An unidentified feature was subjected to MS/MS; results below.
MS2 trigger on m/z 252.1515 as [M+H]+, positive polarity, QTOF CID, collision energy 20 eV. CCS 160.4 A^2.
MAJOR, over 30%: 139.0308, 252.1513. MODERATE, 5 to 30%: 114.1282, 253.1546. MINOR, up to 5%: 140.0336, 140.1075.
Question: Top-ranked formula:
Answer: C13H18FN3O
Question: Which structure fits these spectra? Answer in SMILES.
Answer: CC1CCCCN(C(=O)Nc2ccc(F)nc2)C1
